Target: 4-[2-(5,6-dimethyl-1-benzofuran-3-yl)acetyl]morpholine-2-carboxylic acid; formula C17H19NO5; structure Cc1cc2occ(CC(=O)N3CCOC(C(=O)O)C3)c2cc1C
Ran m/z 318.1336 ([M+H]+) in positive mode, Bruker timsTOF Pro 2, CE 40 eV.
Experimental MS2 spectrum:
- major: 159.0809
- moderate: 132.0658, 130.0499, 86.0598
- minor: 220.0696, 206.0540, 131.0850, 116.0619, 91.0546
CCS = 174.3
